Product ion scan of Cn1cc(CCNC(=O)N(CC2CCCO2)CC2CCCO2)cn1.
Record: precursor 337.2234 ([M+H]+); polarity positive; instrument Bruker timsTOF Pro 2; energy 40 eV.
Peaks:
<peaks>
84.082 [3%] "C5H10N+"
85.066 [57%] "C5H9O+"
100.077 [3%] "C5H10NO+"
102.092 [28%] "C5H12NO+"
109.076 [5%] "C6H9N2+"
114.092 [7%] "C6H12NO+"
168.139 [10%] "C10H18NO+"
184.134 [10%] "C10H18NO2+"
186.150 [100%] "C10H20NO2+"
</peaks>
